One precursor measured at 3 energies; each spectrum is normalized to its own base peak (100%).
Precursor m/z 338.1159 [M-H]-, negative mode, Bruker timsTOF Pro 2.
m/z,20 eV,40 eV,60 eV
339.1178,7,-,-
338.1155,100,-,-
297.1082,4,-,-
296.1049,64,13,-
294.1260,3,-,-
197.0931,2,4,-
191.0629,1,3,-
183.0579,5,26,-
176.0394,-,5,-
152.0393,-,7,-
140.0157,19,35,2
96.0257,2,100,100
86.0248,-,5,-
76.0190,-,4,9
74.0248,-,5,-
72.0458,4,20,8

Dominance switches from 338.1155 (C15H17FN3O5-) to 96.0257 (C5H3FN-) across the collision energy range.
1. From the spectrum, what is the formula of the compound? C15H18FN3O5
2. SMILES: CC(=O)N(CC(=O)O)CC1CN(C(=O)c2cncc(F)c2)CCO1
3. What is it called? 2-(N-{[4-(5-fluoropyridine-3-carbonyl)morpholin-2-yl]methyl}acetamido)acetic acid
